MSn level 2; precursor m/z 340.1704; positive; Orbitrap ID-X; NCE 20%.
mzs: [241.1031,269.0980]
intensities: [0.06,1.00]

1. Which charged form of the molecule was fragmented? [M+H]+
2. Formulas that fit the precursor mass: C13H26FN3O4S (+0.9 ppm), C21H22FNO2 (-1.0 ppm), C13H24ClF2N5O (-1.8 ppm), C8H21F4N7O3 (-3.2 ppm), C16H25N3O3S (+4.3 ppm); 21 CHNOPSFCl formulas within 5 ppm
3. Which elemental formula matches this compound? C21H22FNO2
4. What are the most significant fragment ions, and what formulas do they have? 269.0980 C17H14FO2+, 241.1031 C16H14FO+
5. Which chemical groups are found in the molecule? methoxy; tertiary amine; benzene ring; pyrrolidine; aryl fluoride
6. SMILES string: COc1ccc2c(c1)C(c1ccc(F)cc1)=C(CN1CCCC1)CO2
